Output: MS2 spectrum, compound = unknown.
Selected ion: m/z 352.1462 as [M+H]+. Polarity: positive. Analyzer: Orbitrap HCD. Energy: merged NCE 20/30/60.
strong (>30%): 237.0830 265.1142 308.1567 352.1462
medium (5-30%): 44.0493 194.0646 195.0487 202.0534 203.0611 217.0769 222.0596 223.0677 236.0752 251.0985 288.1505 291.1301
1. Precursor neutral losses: CO2 (carbon dioxide) to 308.1567
2. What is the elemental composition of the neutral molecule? C17H19F2N3O3
3. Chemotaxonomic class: Quinoline carboxylic acids
4. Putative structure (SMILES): CCn1cc(C(=O)O)c(=O)c2cc(F)c(N3CCNC(C)C3)c(F)c21
5. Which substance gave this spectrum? lomefloxacin
